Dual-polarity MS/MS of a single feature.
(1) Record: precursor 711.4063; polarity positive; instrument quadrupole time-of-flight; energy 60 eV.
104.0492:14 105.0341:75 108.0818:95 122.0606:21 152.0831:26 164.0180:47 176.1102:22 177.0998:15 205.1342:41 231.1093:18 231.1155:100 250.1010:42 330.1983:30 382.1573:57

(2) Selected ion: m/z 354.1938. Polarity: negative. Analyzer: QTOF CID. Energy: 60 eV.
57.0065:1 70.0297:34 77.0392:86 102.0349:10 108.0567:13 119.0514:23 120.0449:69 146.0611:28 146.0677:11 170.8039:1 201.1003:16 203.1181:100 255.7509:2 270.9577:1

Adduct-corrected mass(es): 355.1995 from 711.4063 as [2M+H]+, 355.2011 from 354.1938 as [M-H]-.
FORMULA: C19H25N5O2
FRAGMENTS: from the [M-H]- precursor, 203.1181 C12H15N2O-, 146.0611 C9H8NO-, 120.0449 C7H6NO-, 77.0392 C6H5-, 70.0297 C3H4NO-
SMILES: CC(C)n1cc(NC(=O)N2CCC(NC(=O)c3ccccc3)CC2)cn1
